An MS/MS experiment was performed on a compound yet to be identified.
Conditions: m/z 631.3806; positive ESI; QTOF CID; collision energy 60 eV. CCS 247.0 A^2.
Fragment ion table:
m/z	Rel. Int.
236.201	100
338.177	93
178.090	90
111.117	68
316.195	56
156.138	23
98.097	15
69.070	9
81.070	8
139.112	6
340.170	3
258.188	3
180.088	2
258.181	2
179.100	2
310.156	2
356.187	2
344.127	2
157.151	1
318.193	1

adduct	[2M+H]+
neutral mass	315.1868
precursor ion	C32H59N2O6S2+
fragments	316.195 C16H30NO3S+; 236.201 C15H26NO+; 178.090 C7H16NO2S+; 156.138 C9H18NO+; 111.117 C8H15+
formula	C16H29NO3S
rdbe	3
groups	amide; sulfone
smiles	CCC1CCCCC1C(=O)NC1CCCC(S(C)(=O)=O)C1
